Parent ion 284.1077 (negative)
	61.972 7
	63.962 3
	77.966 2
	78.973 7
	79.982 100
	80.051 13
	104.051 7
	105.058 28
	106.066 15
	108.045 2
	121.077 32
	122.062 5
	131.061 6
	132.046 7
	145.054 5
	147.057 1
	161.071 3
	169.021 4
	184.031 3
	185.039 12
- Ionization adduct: [M-H]-
- Mass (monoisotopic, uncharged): 285.1147
- Predicted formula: C12H19N3O3S
- DBE: 5
- Annotated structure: Cc1cc(NC(=O)C(N)C(C)C)cc(S(N)(=O)=O)c1
- Instrument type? Bruker timsTOF Pro 2
- CE: 60 eV
- CCS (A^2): 170.9
